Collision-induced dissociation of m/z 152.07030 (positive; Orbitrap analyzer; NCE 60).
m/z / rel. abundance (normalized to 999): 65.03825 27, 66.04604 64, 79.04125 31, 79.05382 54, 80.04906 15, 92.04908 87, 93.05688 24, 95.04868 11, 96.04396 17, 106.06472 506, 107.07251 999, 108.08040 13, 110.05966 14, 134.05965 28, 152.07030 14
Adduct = [M+H]+
Formula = C8H9NO2
Smiles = Cc1ncccc1CC(=O)O
